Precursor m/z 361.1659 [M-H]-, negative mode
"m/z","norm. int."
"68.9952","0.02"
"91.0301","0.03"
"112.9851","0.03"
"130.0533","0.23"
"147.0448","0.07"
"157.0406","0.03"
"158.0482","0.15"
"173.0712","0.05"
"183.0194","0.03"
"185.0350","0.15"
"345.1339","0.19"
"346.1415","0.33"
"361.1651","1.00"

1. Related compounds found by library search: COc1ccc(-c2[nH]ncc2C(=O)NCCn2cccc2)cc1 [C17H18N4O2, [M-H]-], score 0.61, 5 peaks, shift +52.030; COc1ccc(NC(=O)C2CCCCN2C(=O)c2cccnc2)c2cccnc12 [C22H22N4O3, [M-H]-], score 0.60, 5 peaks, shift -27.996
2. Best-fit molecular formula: C21H22N4O2
3. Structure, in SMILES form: COc1cc(-c2cn[nH]c2)ccc1C(=O)Nc1ccc2c(c1)CCNCC2
4. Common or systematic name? Melk-ti
5. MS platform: Orbitrap ID-X, MSn scans merged into one pseudo-MS2
6. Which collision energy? NCE 20/40/45/60 merged
